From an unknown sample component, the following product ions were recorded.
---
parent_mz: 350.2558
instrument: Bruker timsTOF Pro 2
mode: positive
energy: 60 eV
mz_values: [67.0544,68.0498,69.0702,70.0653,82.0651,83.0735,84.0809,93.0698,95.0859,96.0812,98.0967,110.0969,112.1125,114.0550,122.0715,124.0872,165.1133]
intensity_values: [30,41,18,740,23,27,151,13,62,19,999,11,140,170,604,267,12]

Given [M+H]+, one obtains M = 350.2558 - 1.0073 = 349.2485 Da.
Candidates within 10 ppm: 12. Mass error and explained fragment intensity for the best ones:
C18H31N5O2 +2.1 ppm, 100%
C23H31N3 -9.4 ppm, 95%
C18H36FNO2S +9.9 ppm, 81%
m/z 114.0550 fits C18H31N5O2 (as C5H8NO2+) and rules out C23H31N3.
Assigned: C18H31N5O2; ppm error +2.1; rings + double bonds 6.
Given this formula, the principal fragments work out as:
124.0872 C6H10N3+, loss of C12H22N2O2
122.0715 C6H8N3+, loss of C12H24N2O2
114.0550 C5H8NO2+, loss of C13H24N4
112.1125 C7H14N+, loss of C11H18N4O2
98.0967 C6H12N+, loss of C12H20N4O2
95.0859 C7H11+, loss of C11H21N5O2
84.0809 C5H10N+, loss of C13H22N4O2
70.0653 C4H8N+, loss of C14H24N4O2; pyrrolinium (proline/pyrrolidine immonium)
68.0498 C4H6N+, loss of C14H26N4O2
Assigned: tert-butyl 2-[2-({5H,6H,7H,8H-[1,2,4]triazolo[1,5-a]pyridin-8-yl}amino)propyl]pyrrolidine-1-carboxylate / C18H31N5O2 / CC(CC1CCCN1C(=O)OC(C)(C)C)NC1CCCn2ncnc21
